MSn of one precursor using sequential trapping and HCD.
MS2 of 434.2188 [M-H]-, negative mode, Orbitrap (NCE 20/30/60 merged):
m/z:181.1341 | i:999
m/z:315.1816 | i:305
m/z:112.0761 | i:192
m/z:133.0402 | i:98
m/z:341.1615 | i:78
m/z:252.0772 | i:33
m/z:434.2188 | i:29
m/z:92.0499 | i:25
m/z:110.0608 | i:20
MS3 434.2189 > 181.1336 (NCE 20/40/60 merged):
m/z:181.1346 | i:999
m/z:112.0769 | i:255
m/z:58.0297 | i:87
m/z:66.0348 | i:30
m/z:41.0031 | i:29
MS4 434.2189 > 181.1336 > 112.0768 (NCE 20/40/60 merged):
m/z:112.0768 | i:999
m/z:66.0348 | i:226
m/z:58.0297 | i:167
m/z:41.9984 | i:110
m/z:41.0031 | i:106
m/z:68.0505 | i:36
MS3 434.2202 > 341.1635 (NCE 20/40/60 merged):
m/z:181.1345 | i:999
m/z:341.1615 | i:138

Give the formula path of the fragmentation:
C24H28N5O3- -(C14H11N3O2)-> C10H17N2O- -(C4H7N)-> C6H10NO-
C24H28N5O3- -(C6H7N)-> C18H21N4O3-
State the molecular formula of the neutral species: C24H29N5O3
Common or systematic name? N3-(CYCLOPROPYLMETHYL)-N1-{4-[(PHENYLCARBAMOYL)AMINO]PHENYL}PIPERIDINE-1,3-DICARBOXAMIDE
Output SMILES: c1cc(NC(=O)Nc2ccccc2)ccc1NC(=O)N1CCCC(C(=O)NCC2CC2)C1
